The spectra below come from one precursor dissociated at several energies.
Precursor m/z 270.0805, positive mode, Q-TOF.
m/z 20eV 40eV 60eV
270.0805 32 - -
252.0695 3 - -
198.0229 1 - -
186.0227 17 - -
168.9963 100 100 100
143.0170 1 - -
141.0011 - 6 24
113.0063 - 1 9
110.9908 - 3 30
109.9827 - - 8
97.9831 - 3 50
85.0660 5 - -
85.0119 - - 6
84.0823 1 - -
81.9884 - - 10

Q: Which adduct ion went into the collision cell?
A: [M+H]+
Q: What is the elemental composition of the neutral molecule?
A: C12H15NO4S
Q: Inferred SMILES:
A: COC(=O)c1ccc(C(=O)NCC2CCCO2)s1
